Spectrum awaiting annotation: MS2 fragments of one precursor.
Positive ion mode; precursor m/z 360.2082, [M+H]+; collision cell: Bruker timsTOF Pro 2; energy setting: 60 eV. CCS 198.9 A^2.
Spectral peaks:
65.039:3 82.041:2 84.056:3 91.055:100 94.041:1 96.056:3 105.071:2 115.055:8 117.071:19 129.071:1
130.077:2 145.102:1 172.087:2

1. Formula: C23H25N3O
2. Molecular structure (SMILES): c1cccc(C(CCc2ccccc2)C(=O)Nc2cnn(CC3CC3)c2)c1
